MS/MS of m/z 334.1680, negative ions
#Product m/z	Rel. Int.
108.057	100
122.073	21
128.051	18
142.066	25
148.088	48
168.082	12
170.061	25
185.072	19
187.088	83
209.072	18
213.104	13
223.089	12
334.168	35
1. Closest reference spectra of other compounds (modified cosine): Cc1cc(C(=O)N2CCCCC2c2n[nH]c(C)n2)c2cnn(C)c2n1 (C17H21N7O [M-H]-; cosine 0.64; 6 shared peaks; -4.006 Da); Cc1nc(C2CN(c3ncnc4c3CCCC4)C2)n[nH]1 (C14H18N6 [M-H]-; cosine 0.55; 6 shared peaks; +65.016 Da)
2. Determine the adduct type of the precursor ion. [M-H]-
3. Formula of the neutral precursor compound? C19H21N5O
4. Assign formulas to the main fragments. 187.088 C11H11N2O-; 185.072 C11H9N2O-; 170.061 C11H8NO-; 148.088 C8H10N3-; 142.066 C10H8N-; 128.051 C9H6N-; 122.073 C6H8N3-; 108.057 C5H6N3-
5. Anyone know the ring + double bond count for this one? 12
6. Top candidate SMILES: Cc1ccc(N2CC(N(C)C(=O)Cc3c[nH]c4ccccc34)C2)nn1
7. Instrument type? Orbitrap ID-X
8. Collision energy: 30% (normalized)
